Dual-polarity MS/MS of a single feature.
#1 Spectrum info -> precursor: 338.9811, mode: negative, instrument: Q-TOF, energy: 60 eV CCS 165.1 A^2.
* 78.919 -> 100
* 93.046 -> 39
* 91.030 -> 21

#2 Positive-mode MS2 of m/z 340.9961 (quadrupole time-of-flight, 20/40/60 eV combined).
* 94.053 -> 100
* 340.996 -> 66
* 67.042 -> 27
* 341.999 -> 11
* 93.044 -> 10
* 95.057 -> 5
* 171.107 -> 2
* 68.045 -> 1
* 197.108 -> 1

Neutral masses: 339.9884 from 338.9811 as [M-H]-; 339.9888 from 340.9961 as [M+H]+.
Q: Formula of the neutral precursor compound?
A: C13H13BrN2O2S
Q: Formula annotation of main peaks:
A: from the [M+H]+ precursor, 94.053 C5H6N2+, 93.044 C5H5N2+
Q: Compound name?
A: 5-bromo-2,4-dimethyl-N-(pyridin-3-yl)benzene-1-sulfonamide
Q: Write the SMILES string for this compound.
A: Cc1cc(C)c(S(=O)(=O)Nc2cccnc2)cc1Br
